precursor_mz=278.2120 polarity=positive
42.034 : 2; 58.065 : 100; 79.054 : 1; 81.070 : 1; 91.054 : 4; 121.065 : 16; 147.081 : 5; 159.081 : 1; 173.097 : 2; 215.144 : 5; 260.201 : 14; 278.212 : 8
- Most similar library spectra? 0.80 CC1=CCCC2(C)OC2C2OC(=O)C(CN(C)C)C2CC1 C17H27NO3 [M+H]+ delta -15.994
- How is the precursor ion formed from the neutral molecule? [M+H]+
- What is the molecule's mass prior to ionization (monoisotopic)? 277.2042
- Formula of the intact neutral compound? C17H27NO2
- Which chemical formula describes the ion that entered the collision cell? C17H28NO2+
- Assign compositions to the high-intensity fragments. 260.201 C17H26NO+, 121.065 C8H9O+, 58.065 C3H8N+
- Key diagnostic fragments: 91.054 = benzyl/tropylium, 58.065 = dimethyliminium
- Translate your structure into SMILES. C(C(c1ccc(OC)cc1)C1(O)CCCCC1)N(C)C
- Identify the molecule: venlafaxine
- MS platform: Orbitrap ID-X
- Collision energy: merged NCE 20/30/60
